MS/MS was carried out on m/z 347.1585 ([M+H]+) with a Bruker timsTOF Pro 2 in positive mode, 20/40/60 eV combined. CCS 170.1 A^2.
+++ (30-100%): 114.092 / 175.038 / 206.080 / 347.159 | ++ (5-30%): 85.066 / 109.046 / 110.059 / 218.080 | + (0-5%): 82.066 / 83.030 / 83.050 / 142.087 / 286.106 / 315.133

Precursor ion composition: C16H22F3N2O3+. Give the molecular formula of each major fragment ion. 286.106 C14H15F3NO2+; 218.080 C10H11F3NO+; 206.080 C9H11F3NO+; 175.038 C8H6F3O+; 114.092 C6H12NO+; 110.059 C6H8NO+; 85.066 C5H9O+. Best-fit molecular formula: C16H21F3N2O3. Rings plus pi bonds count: 6. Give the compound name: 4-methoxy-N-methyl-N-{[2-(trifluoromethoxy)phenyl]methyl}piperidine-4-carboxamide. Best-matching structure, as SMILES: COC1(C(=O)N(C)Cc2ccccc2OC(F)(F)F)CCNCC1.
